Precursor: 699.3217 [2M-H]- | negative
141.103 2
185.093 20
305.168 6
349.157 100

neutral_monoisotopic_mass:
350.1642
Formula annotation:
C18H23FN2O4
Compound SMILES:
CNC(=O)C1CCC(C(=O)O)N(C(=O)CCCc2ccc(F)cc2)C1
MS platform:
Bruker timsTOF Pro 2
Energy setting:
40 eV
CCS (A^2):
262.2
